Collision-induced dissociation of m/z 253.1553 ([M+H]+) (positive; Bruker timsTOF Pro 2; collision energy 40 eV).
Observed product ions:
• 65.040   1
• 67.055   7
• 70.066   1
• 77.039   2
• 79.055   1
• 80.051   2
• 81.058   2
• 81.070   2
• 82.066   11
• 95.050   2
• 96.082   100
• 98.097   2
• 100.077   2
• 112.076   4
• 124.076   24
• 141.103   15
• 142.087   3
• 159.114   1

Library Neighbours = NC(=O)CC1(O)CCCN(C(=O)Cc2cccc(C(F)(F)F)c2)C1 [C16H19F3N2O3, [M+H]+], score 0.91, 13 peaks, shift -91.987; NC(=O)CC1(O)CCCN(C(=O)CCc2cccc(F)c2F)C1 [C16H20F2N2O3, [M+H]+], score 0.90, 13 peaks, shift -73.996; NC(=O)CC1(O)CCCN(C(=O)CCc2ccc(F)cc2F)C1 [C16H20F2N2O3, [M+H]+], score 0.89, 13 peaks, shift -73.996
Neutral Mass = 252.1474
Formula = C13H20N2O3
Fragments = 141.103 C7H13N2O+; 124.076 C7H10NO+; 96.082 C6H10N+; 82.066 C5H8N+; 67.055 C5H7+
Smiles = NC(=O)CC1(O)CCCN(C(=O)C2CC=CC2)C1
